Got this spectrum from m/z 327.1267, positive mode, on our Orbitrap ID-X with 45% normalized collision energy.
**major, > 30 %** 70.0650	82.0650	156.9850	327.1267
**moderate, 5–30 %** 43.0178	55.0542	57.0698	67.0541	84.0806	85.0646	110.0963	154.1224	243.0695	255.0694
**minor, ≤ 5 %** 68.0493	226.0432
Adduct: [M+H]+
Formula: C16H20ClFN2O2
Smiles: O=C(NC1CCN(C2CCOCC2)C1)c1ccc(F)cc1Cl
Name: 2-Chloro-4-fluoro-N-[1-(oxan-4-yl)pyrrolidin-3-yl]benzamide
